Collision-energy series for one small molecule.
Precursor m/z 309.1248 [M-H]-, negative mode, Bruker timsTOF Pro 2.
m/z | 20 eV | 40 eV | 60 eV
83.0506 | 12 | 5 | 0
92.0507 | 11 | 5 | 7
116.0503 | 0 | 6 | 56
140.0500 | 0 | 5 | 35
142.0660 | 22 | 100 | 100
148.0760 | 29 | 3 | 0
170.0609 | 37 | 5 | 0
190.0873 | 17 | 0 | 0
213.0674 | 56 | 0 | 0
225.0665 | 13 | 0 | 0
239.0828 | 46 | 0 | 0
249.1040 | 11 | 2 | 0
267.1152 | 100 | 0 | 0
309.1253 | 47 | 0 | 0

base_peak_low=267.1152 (C16H15N2O2-); base_peak_high=142.0660 (C10H8N-)
{"fragments": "267.1152 C16H15N2O2-; 249.1040 C16H13N2O-; 239.0828 C14H11N2O2-; 225.0665 C13H9N2O2-; 213.0674 C12H9N2O2-; 170.0609 C11H8NO-; 142.0660 C10H8N-; 140.0500 C10H6N-", "formula": "C18H18N2O3", "smiles": "O=C(NC1CC12CC(O)C2)c1ccc(=O)n(-c2ccccc2)c1", "name": "N-{5-hydroxyspiro[2.3]hexan-1-yl}-6-oxo-1-phenyl-1,6-dihydropyridine-3-carboxamide"}
